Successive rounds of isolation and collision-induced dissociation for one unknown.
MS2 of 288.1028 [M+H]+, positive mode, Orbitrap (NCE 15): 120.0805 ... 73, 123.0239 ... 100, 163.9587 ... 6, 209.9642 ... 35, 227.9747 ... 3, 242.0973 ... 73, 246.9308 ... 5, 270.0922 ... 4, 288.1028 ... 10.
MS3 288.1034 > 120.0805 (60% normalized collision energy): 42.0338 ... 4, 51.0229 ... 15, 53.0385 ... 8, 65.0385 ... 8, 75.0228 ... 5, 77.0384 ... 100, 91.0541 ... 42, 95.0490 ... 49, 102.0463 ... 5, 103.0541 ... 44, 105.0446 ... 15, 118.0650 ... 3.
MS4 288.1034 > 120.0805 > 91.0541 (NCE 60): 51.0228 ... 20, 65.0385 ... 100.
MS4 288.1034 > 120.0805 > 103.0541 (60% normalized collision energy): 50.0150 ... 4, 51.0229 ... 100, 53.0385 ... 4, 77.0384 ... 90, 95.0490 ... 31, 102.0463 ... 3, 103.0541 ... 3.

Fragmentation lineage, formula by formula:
C16H15FNO3+ -(C8H5FO3)-> C8H10N+ -(CH3N)-> C7H7+
C16H15FNO3+ -(C8H5FO3)-> C8H10N+ -(H3N)-> C8H7+
{"formula": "C16H14FNO3", "smiles": "c1ccccc1CC(NC(=O)c1ccc(F)cc1)C(=O)O", "name": "2-[(4-fluorophenyl)formamido]-3-phenylpropanoic acid"}
